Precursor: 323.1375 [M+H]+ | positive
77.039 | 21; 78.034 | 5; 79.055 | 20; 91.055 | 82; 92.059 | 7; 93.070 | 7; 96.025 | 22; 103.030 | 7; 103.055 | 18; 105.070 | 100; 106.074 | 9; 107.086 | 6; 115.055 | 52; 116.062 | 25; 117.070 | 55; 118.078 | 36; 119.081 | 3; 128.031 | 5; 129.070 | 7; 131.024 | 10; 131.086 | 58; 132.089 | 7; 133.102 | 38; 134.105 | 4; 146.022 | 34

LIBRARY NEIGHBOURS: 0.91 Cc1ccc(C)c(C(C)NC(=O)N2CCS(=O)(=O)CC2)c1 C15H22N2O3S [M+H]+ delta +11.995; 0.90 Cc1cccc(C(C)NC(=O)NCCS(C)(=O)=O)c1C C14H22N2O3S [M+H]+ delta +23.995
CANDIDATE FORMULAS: C14H18F4N2O2 (-0.7 ppm), C9H19ClF4N6 (+2.0 ppm), C17H17F3N2O (+2.9 ppm), C12H18N8OS (-6.8 ppm), C12H20F2N4O2S (+8.4 ppm); 47 CHNOPSFCl formulas within 10 ppm
FORMULA: C17H17F3N2O
PRECURSOR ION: C17H18F3N2O+
FRAGMENTS: 131.086 C10H11+, 117.070 C9H9+, 115.055 C9H7+, 105.070 C8H9+, 91.055 C7H7+
DIAGNOSTIC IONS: 91.055 = benzyl/tropylium; 77.039 = phenyl
RDBE: 9
SMILES: Cc1cccc(C)c1CCNC(=O)c1cccnc1C(F)(F)F
NAME: N-[2-(2,6-dimethylphenyl)ethyl]-2-(trifluoromethyl)pyridine-3-carboxamide
INSTRUMENT: Bruker timsTOF Pro 2
COLLISION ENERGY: 60 eV
CCS: 167.2
